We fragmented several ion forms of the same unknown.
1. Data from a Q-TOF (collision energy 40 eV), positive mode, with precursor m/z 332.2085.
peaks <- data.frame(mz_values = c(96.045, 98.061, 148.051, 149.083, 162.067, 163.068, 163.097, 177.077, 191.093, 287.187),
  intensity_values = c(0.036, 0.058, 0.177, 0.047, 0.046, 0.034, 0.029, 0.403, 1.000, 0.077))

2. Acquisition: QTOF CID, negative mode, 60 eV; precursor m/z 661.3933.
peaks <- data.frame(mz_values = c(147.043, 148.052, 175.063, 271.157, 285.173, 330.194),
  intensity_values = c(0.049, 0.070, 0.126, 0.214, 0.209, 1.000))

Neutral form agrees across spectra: 331.2012 from 332.2085 as [M+H]+; 331.2003 from 661.3933 as [2M-H]-.
Formula	C17H25N5O2
Fragments	from the [M+H]+ precursor, 287.187 C16H23N4O+, 191.093 C9H11N4O+, 177.077 C8H9N4O+, 148.051 C7H6N3O+, 98.061 C5H8NO+
Smiles	NC(=O)CN(CCC1CCCCC1)Cc1cc(=O)n2nccc2[nH]1
